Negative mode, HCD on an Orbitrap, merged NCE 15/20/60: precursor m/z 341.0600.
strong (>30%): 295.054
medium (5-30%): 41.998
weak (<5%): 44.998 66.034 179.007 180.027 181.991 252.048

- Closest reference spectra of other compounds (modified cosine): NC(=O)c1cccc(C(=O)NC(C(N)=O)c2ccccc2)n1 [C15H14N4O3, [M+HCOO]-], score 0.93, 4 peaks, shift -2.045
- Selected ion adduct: [M+HCOO]-
- Which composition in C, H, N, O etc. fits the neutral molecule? C10H11F3N2O5
- Class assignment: Pyrimidine nucleosides / Pyrimidine 2-deoxyribonucleosides
- Compound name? Trifluridine
- Elucidated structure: O=c1[nH]c(=O)n(C2CC(O)C(CO)O2)cc1C(F)(F)F
